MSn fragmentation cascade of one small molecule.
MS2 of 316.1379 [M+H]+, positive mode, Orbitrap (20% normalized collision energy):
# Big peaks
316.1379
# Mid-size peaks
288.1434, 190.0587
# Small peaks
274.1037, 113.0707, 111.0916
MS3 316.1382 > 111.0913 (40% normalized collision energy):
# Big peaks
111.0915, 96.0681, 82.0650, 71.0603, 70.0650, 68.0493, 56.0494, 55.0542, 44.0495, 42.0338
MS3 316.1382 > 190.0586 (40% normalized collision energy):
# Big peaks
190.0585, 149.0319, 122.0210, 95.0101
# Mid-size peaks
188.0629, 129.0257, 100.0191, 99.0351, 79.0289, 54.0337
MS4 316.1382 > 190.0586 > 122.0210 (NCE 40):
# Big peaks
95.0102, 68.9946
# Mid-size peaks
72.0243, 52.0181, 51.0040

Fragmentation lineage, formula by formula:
C13H17F3N5O+ -(C7H6F3N3O)-> C6H11N2+
C13H17F3N5O+ -(C6H10N2O)-> C7H7F3N3+
{"formula": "C13H16F3N5O", "smiles": "c1(N2CC(N3CCNC(=O)C3)C2)cc(C(F)(F)F)nc(C)n1"}
